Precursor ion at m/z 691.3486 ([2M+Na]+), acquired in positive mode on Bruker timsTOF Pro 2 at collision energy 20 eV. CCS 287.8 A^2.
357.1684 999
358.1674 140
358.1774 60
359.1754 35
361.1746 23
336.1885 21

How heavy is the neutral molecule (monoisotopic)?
334.1794
Identify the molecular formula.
C20H22N4O
Q: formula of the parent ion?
C40H44N8NaO2+
Annotate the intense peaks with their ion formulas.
357.1684 C20H22N4NaO+
